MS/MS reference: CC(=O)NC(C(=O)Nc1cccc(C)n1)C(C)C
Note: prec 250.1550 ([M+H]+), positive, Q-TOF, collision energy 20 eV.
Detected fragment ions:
109.0764 -> 100, 232.1449 -> 58, 114.0916 -> 45, 72.0811 -> 18, 133.0767 -> 11, 250.1552 -> 11, 142.0865 -> 5, 92.0499 -> 3, 204.1503 -> 2
